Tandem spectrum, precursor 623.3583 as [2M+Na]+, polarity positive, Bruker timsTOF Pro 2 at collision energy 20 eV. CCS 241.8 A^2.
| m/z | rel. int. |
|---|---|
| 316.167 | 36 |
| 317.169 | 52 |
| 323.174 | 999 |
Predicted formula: C18H24N2O2
Fragmentation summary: 323.174 C18H24N2NaO2+
